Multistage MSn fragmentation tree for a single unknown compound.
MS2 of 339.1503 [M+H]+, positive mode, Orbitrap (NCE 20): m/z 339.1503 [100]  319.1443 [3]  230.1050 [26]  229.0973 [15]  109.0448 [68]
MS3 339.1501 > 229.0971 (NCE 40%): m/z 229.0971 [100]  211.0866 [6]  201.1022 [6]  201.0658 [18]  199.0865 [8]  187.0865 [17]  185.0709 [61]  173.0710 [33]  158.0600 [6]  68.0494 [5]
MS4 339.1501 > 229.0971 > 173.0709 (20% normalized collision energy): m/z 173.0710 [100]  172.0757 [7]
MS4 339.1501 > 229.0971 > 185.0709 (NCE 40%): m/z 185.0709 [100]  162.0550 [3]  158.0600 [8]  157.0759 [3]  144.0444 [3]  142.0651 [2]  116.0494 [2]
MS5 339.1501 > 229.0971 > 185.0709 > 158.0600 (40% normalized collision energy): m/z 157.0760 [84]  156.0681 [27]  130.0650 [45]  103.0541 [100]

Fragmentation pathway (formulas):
C20H20FN2O2+ -(C7H7F)-> C13H13N2O2+ -(C3H4O)-> C10H9N2O+
C20H20FN2O2+ -(C7H7F)-> C13H13N2O2+ -(C2H4O)-> C11H9N2O+ -(CHN)-> C10H8NO+
1. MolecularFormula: C20H19FN2O2
2. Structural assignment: Fc1ccc(COc2cccc3ccc(N4CCOCC4)nc23)cc1
